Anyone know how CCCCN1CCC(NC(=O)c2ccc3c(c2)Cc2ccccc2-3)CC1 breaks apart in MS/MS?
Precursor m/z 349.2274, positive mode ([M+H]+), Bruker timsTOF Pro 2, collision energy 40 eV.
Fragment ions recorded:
m/z | rel. int.
193.0654 | 999
165.0704 | 166
140.1439 | 103
98.0969 | 50
